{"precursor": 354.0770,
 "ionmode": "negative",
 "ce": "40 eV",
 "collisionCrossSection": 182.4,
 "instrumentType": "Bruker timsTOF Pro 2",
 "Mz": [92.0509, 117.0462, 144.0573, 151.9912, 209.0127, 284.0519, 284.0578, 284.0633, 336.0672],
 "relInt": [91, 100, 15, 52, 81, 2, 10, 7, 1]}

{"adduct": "[M-H]-", "neutral_mass": "355.0836", "precursor_ion": "C17H13ClN5O2-", "fragments": "284.0578 C16H6N5O-, 209.0127 C9H6ClN2O2-, 151.9912 C7H3ClNO-, 144.0573 C8H6N3-, 117.0462 C7H5N2-, 92.0509 C6H6N-", "formula": "C17H14ClN5O2", "rdbe": "13", "groups": "amide; benzene ring; aryl chloride", "name": "N-[4-chloro-2-(methylcarbamoyl)phenyl]-2-phenyl-2H-1,2,3-triazole-4-carboxamide", "smiles": "c1(C(=O)NC)cc(Cl)ccc1NC(=O)c1cnn(-c2ccccc2)n1"}
